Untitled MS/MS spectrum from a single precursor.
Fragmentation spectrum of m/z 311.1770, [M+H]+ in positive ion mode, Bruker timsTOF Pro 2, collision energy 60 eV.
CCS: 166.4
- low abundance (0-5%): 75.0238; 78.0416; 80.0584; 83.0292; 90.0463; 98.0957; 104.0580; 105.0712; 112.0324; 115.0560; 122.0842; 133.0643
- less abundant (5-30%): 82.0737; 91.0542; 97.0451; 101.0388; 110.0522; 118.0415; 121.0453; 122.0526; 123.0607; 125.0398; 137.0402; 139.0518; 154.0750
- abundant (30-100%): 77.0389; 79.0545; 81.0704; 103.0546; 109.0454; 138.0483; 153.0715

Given [M+H]+, one obtains M = 311.1770 - 1.0073 = 310.1697 Da.
Q: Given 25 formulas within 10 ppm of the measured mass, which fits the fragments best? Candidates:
C16H23FN2O3 +1.5 ppm, 97%
C10H24FN6O2P +4.8 ppm, 53%
C19H22N2O2 +5.1 ppm, 59%
C9H20F2N8O2 +6.4 ppm, 53%
C14H20F2N6 -6.5 ppm, 63%
We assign C16H23FN2O3, which fits the MS/MS peaks best (+1.5 ppm; RDBE = 6).
Subformula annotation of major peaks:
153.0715 C9H10FO+, loss of C7H14N2O2
138.0483 C8H7FO+, loss of C8H17N2O2
121.0453 C8H6F+, loss of C8H18N2O3
109.0454 C7H6F+, loss of C9H18N2O3; fluorobenzyl
103.0546 C8H7+, loss of C8H17FN2O3
101.0388 C8H5+, loss of C8H19FN2O3
81.0704 C6H9+, loss of C10H15FN2O3
79.0545 C6H7+, loss of C10H17FN2O3
77.0389 C6H5+, loss of C10H19FN2O3; phenyl
Final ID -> C1CC(O)CC1CNC(=O)NCCc1ccc(F)c(OC)c1 | C16H23FN2O3
